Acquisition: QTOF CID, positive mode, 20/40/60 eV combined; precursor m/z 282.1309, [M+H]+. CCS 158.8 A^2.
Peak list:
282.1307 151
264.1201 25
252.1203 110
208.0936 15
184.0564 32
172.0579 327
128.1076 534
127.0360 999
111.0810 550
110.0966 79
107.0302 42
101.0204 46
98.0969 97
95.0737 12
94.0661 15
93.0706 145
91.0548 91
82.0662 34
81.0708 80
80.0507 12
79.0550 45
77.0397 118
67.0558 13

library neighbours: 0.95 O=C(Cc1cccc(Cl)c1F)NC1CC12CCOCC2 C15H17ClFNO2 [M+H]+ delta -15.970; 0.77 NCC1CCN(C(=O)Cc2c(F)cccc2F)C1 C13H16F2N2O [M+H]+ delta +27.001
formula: C15H17F2NO2
fragments: 128.1076 C7H14NO+, 127.0360 C7H5F2+, 111.0810 C7H11O+
smiles: O=C(Cc1cccc(F)c1F)NC1CC12CCOCC2
